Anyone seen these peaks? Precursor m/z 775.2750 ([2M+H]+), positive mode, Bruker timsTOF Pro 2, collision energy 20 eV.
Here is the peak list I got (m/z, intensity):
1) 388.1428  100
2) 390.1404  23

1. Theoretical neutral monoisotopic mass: 387.1350
2. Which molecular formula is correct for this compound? C20H22ClN3O3
